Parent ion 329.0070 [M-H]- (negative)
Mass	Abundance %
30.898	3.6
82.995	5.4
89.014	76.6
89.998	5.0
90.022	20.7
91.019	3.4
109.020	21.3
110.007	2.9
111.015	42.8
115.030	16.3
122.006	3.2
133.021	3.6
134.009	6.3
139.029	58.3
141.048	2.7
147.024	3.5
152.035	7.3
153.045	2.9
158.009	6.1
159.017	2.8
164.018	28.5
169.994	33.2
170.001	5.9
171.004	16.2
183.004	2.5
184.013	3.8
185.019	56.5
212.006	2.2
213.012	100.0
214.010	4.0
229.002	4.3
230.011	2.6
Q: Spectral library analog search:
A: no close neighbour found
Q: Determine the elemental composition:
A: C12H11FN2O4S2
Q: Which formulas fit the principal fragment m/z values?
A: 109.020 C5H2FN2-; 90.022 C5H2N2-; 89.014 C5HN2-
Q: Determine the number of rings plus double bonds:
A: 8
Q: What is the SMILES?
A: COC(=O)c1scc(C)c1S(=O)(=O)Nc1ncccc1F
Q: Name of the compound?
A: methyl 3-[(3-fluoropyridin-2-yl)sulfamoyl]-4-methylthiophene-2-carboxylate
Q: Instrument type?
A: Bruker timsTOF Pro 2
Q: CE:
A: 60 eV
Q: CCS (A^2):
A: 249.4
